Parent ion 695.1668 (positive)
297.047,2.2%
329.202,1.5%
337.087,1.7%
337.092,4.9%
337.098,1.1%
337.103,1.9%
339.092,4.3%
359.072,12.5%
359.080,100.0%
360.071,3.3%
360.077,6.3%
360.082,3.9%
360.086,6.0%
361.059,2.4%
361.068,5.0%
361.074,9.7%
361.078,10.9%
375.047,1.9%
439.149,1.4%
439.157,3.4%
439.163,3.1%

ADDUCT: [2M+Na]+
FORMULA: C16H17ClN2O4
INSTRUMENT: Bruker timsTOF Pro 2
COLLISION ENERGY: 20 eV
CCS: 257.6
